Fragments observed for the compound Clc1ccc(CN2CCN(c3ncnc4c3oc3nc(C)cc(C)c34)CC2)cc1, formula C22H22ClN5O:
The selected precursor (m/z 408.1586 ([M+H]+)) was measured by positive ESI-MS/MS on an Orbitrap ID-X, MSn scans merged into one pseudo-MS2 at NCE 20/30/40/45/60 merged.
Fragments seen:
mz,intensity
44.049,5
63.023,8
72.984,5
89.038,21
90.046,10
99.000,12
125.015,100
198.066,5
215.093,10
241.108,42
282.135,7
408.159,26
